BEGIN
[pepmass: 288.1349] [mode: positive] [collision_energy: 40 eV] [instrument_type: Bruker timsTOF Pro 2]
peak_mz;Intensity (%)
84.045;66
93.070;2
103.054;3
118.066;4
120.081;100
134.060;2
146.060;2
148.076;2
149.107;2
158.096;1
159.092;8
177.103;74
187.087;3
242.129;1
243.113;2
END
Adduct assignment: [M+H]+
Deduce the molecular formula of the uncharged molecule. C15H17N3O3
Deduced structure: CN1CCc2ccc(NC(=O)C3CCC(=O)N3)cc2C1=O
Any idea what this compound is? N-(2-methyl-1-oxo-1,2,3,4-tetrahydroisoquinolin-7-yl)-5-oxopyrrolidine-2-carboxamide
